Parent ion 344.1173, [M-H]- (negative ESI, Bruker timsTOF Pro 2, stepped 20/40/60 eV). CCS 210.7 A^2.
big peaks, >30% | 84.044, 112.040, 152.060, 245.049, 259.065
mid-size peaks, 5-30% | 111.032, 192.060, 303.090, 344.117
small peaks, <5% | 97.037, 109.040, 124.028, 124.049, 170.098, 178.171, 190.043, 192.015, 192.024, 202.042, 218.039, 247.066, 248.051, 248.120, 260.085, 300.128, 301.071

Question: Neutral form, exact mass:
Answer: 345.1244
Question: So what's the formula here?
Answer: C18H20ClN3O2
Question: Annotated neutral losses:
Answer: C2H3N (acetonitrile) to 303.090
Question: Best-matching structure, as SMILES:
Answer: CCc1onc(C)c1NC(=O)N1CC=C(c2cccc(Cl)c2)CC1
